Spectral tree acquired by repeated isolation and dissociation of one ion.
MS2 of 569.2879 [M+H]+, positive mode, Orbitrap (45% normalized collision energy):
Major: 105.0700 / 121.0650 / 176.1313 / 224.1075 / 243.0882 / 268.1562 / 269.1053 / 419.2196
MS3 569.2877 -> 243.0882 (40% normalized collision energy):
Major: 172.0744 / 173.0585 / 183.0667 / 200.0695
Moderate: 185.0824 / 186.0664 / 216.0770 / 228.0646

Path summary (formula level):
C32H37N6O4+ -(C20H26N2O2)-> C12H11N4O2+
{"formula": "C32H36N6O4", "smiles": "COc1ccc(N(C(=O)Oc2c(C)cccc2C)c2ccnc(Nc3ccc(N4CCN(C)CC4)cc3)n2)c(OC)c1", "name": "WH-4-023"}
